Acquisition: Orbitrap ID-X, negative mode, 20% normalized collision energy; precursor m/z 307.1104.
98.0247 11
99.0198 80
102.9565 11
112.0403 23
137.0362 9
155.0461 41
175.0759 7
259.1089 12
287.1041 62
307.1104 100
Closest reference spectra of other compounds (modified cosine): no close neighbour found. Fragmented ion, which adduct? [M-H]-. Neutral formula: C15H17FN2O4. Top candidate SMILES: c1(C(CNC(=O)CN2C(=O)CCC2=O)OC)cccc(F)c1.
